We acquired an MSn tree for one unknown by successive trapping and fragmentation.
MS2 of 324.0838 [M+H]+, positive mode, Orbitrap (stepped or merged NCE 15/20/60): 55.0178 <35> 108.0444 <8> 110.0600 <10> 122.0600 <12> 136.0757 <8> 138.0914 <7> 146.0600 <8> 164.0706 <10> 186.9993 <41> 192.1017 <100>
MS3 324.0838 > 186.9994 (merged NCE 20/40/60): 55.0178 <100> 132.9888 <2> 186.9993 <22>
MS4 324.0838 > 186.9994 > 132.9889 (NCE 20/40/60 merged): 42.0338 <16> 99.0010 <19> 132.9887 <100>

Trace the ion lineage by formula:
C14H18N3O2S2+ -(C8H11NO)-> C6H7N2OS2+ -(C3H2O)-> C3H5N2S2+
formula: C14H17N3O2S2
smiles: C(=O)(CCSc1nnc(C)s1)Nc1ccc(OCC)cc1
name: N-(4-ethoxyphenyl)-3-[(5-methyl-1,3,4-thiadiazol-2-yl)sulfanyl]propanamide
